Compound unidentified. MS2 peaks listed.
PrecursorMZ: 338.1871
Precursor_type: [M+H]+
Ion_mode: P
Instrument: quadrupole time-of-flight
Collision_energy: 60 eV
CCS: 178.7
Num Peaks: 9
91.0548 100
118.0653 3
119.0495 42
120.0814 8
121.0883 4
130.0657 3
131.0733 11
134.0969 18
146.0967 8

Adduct [M+H]+ -> M = 338.1871 - 1.0073 = 337.1798 Da
Accurate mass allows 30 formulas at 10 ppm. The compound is C20H23N3O2 (+2.4 ppm, 11 rings plus double bonds).
Fragment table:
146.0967 C10H12N+, loss of C10H12N2O2
134.0969 C9H12N+, loss of C11H12N2O2
131.0733 C9H9N+, loss of C11H15N2O2
121.0883 C8H11N+, loss of C12H13N2O2
120.0814 C8H10N+, loss of C12H14N2O2
119.0495 C8H7O+, loss of C12H17N3O
118.0653 C8H8N+, loss of C12H16N2O2
91.0548 C7H7+, loss of C13H17N3O2; benzyl/tropylium
Record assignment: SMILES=Cc1ccccc1C(=O)NCC(=O)N1CCN(C)c2ccccc2C1; formula=C20H23N3O2
